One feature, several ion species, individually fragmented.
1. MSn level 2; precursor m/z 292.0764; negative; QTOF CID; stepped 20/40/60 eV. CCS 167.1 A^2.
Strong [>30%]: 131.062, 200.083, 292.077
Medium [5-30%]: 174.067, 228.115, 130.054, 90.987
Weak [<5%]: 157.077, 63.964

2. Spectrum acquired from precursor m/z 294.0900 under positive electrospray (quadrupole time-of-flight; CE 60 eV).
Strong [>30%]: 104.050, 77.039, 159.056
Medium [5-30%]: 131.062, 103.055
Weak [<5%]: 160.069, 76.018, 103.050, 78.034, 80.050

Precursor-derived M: 293.0837 from 292.0764 as [M-H]-; 293.0827 from 294.0900 as [M+H]+.
Molecular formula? C13H15N3O3S
Which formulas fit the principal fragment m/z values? from the [M+H]+ precursor, 159.056 C9H7N2O+, 131.062 C8H7N2+, 77.039 C6H5+
Structure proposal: Cc1ccc2[nH]nc(C(=O)N3CCS(=O)(=O)CC3)c2c1
